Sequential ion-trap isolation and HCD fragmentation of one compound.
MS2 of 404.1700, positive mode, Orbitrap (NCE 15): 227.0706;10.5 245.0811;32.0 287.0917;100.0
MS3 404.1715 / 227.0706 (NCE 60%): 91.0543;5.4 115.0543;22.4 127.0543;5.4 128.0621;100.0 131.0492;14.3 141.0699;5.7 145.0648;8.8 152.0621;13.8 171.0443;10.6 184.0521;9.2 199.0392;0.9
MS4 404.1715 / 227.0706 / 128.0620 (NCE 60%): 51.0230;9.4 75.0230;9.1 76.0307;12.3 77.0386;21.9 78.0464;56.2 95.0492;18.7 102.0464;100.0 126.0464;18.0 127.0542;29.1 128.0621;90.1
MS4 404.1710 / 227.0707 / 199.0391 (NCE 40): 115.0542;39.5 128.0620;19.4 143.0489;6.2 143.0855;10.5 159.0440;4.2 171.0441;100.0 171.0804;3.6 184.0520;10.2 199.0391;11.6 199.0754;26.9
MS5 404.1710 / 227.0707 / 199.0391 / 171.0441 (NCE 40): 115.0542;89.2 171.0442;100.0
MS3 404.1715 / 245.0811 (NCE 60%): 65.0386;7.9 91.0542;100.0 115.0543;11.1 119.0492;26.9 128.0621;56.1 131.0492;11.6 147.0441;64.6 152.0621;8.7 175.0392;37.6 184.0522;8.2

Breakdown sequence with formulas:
C21H26NO7+, minus C7H15NO4 gives C14H11O3+, minus C4H3O3 gives C10H8+
C21H26NO7+, minus C7H15NO4 gives C14H11O3+, minus C2H4 gives C12H7O3+, minus CO gives C11H7O2+
C21H26NO7+, minus C7H13NO3 gives C14H13O4+
Adduct: [M+NH4]+
Formula: C21H22O7
Name: Pteryxin
Smiles: O=C(C)OC1C(OC(=O)C(C)=CC)c2c(ccc3ccc(=O)oc23)OC1(C)C
